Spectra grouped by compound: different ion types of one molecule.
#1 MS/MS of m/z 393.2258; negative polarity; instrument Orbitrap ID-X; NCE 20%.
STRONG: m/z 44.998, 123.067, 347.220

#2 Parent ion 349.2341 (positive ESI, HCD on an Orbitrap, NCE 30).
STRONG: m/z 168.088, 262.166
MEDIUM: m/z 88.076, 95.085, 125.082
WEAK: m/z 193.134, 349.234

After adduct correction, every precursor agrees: 348.2276 from 393.2258 as [M+HCOO]-, 348.2268 from 349.2341 as [M+H]+.
FORMULA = C17H28N6O2
FRAGMENTS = from the [M+HCOO]- precursor, 347.220 C17H27N6O2-; 123.067 C5H7N4-
SMILES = C1CN(C2(CNC(=O)N3CCn4cnnc4C3)CCCCC2)CCO1
